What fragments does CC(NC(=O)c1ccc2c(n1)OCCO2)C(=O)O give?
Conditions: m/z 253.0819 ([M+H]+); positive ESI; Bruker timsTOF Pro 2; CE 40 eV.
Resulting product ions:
strong (>30%): 136.0397
medium (5-30%): 80.0134 164.0348
